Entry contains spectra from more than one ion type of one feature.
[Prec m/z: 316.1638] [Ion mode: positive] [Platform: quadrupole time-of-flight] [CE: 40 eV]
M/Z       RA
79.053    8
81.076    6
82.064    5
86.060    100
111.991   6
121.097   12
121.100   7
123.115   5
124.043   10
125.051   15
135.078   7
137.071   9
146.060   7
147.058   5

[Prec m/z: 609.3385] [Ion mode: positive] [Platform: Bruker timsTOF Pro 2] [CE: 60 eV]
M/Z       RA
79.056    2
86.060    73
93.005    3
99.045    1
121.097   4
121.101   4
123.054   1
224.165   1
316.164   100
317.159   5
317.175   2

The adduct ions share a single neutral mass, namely 293.1746 from 316.1638 as [M+Na]+, 293.1746 from 609.3385 as [2M+Na]+.
Formula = C15H23N3O3
Fragments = from the [2M+Na]+ precursor, 316.164 C15H23N3NaO3+, 121.101 C9H13+, 93.005 C2H2N2NaO+, 86.060 C4H8NO+
Smiles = O=C(CCC1CCCCC1)N1CCOCC1c1ncon1
Name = 3-cyclohexyl-1-[3-(1,2,4-oxadiazol-3-yl)morpholin-4-yl]propan-1-one
